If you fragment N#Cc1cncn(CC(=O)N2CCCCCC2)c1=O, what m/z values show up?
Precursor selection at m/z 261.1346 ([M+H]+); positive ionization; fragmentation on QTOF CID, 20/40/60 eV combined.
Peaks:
{"peakList": [[70.065, 2, "C4H8N+"], [79.054, 3, "C6H7+"], [81.070, 5, "C6H9+"], [98.097, 100, "C6H12N+"], [100.113, 5, "C6H14N+"], [112.112, 17, "C7H14N+"], [140.108, 36, "C8H14NO+"], [261.135, 65, "C13H17N4O2+"]]}
